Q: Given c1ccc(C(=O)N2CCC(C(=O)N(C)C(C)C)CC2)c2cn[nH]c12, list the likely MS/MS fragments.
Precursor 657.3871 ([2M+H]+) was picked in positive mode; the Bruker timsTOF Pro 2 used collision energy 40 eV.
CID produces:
Strong [30-100%]: 329.1981
Weak [0-5%]: 257.1058
Ion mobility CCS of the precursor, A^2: 266.4
